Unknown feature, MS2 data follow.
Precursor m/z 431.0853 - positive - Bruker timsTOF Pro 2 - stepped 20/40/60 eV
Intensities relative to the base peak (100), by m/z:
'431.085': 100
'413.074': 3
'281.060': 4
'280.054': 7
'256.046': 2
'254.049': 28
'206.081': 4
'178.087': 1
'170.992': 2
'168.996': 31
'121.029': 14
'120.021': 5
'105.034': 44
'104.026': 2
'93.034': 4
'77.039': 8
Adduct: [M+H]+
Formula: C19H18N4O4S2
Smiles: c1(-c2csc(NC(=O)c3cccc(S(=O)(=O)N4CCOCC4)c3)n2)ccccn1
